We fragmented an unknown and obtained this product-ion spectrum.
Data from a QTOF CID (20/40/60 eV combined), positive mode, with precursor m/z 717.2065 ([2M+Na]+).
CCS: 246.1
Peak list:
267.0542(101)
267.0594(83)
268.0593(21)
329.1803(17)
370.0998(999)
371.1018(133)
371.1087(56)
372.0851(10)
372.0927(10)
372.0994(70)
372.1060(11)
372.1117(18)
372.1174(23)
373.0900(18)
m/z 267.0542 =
C13H9FN2NaO2+
Identify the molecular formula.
C17H18FN3O2S
Functional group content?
urea; thioether; benzene ring; pyridine; aryl fluoride
SMILES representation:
c1cc(F)ccc1Cn1cccc(NC(=O)N2CCSCC2)c1=O
